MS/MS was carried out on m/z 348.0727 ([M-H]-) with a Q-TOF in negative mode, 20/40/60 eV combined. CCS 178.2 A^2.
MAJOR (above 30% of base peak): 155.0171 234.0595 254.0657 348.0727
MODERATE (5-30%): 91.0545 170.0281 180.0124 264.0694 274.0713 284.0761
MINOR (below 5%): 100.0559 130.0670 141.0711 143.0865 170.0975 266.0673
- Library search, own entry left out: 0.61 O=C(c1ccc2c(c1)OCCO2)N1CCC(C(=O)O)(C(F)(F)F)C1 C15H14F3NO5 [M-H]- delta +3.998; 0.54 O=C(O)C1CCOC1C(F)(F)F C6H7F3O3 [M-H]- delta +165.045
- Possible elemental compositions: C14H17F2NO5S (+1.2 ppm), C11H15F4NO7 (+4.3 ppm), C12H17ClFN5O2S (+6.9 ppm), C20H10F3N3 (-7.8 ppm), C9H15F4N5O3S (-9.2 ppm); 96 CHNOPSFCl formulas within 10 ppm
- Elemental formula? C14H17F2NO5S
- Predicted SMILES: Cc1c(C(=O)O)cccc1S(=O)(=O)N1CCC(F)(F)C(CO)C1
- Compound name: 3-{[4,4-difluoro-3-(hydroxymethyl)piperidin-1-yl]sulfonyl}-2-methylbenzoic acid
